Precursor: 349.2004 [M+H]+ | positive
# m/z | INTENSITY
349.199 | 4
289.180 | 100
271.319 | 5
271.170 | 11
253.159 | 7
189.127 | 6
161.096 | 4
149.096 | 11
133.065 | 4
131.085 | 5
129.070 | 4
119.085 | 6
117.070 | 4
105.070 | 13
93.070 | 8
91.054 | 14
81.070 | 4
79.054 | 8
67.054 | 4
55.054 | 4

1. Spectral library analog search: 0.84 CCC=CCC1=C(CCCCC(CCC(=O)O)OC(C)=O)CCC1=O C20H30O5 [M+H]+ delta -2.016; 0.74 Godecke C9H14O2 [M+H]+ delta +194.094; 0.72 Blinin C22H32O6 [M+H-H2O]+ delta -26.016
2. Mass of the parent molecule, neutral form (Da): 348.1937
3. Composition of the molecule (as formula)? C20H28O5
4. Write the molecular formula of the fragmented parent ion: C20H29O5+
5. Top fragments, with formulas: 289.180 C18H25O3+, 105.070 C8H9+, 91.054 C7H7+
6. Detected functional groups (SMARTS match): ester, lactone, ketone
7. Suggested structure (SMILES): CCC=CCC1C(=O)C=CC1(CCCCC1CCC(=O)O1)OC(C)=O
8. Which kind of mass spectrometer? Orbitrap ID-X
9. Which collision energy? NCE 15/20/60 merged
